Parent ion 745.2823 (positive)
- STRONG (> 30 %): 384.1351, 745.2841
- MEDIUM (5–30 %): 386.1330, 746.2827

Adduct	[2M+Na]+
Neutral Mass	361.1460
Formula	C18H23N3O3S
Instrument	Bruker timsTOF Pro 2
Collision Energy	20 eV
Ccs	259.3
